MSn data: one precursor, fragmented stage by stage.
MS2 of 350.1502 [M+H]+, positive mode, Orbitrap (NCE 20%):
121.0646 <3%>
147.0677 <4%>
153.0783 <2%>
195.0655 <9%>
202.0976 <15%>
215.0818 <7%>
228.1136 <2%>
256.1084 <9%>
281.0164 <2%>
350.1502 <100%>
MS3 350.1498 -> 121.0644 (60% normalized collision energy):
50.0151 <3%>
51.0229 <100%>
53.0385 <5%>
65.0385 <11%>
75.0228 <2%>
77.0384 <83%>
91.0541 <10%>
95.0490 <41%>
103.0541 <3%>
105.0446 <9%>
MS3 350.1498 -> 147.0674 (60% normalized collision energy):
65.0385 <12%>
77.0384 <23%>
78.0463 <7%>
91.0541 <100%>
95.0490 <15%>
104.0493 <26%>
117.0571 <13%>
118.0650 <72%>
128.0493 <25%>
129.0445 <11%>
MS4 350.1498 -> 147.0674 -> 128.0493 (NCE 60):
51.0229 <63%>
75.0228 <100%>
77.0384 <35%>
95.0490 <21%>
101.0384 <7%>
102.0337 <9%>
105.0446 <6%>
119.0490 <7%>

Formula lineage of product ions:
C20H20N3O3+ -(C12H11N3O2)-> C8H9O+
C20H20N3O3+ -(C11H11N2O2)-> C9H9NO+ -(H3O)-> C9H6N+
1. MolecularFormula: C20H19N3O3
2. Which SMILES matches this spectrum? Cc1ccc(Oc2ccc(NC(=O)C(C)Oc3ccccc3)cc2)nn1
